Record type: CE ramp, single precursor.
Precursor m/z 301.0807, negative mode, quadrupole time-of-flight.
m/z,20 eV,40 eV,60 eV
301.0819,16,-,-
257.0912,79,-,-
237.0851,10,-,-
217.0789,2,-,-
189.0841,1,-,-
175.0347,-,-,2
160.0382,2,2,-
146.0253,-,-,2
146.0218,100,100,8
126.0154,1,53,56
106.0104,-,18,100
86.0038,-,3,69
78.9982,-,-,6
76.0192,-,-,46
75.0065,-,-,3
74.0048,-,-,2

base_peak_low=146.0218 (C6H3F3N-); base_peak_high=106.0104 (C6HFN-)
What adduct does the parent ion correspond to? [M-H]-. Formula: C13H13F3N2O3. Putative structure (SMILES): O=C(O)CC1CCCN1C(=O)c1ncccc1C(F)(F)F.
